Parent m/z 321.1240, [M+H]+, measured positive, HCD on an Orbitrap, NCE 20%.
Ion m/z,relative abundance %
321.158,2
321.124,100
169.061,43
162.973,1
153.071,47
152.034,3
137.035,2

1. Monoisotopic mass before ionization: 320.1172
2. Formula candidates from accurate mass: C16H17FN2O4 (-1.6 ppm), C11H17F5N2O3 (+2.5 ppm), C8H19ClF2N6O3 (-2.5 ppm), C9H17FN8O2S (-3.7 ppm); 28 CHNOPSFCl formulas within 5 ppm
3. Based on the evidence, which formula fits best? C16H17FN2O4
4. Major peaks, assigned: 169.061 C7H9N2O3+; 153.071 C9H10FO+; 152.034 C7H6NO3+
5. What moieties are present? amide, methoxy, benzene ring, pyridine, aryl fluoride
6. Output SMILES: c1[nH]c(=O)cc(OC)c1C(=O)NC(C)c1ccc(OC)c(F)c1
